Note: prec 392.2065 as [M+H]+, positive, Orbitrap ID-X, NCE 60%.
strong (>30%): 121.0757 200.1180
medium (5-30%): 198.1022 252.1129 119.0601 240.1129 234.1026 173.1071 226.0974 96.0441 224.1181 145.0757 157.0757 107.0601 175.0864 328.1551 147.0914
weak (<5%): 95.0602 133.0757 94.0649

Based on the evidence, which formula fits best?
C22H25N5O2
Which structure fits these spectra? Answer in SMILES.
CCOC(=O)c1nc2cc(C)c(C)cc2nc1N1CCN(c2ccccn2)CC1
State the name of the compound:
ETHYL 6,7-DIMETHYL-3-[4-(PYRIDIN-2-YL)PIPERAZIN-1-YL]QUINOXALINE-2-CARBOXYLATE
